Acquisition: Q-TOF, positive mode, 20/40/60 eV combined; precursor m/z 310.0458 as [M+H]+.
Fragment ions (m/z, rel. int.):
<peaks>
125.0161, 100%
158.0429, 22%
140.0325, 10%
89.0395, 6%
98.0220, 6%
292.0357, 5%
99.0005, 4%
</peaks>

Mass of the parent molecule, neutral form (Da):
309.0380
Elemental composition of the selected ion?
C12H12ClF3NO3+
Determine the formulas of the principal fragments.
292.0357 C12H10ClF3NO2+; 158.0429 C4H7F3NO2+; 140.0325 C4H5F3NO+; 98.0220 C2H3F3N+
Composition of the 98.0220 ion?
C2H3F3N+
Formula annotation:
C12H11ClF3NO3
Predicted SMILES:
O=C(O)CC(NC(=O)Cc1cccc(Cl)c1)C(F)(F)F
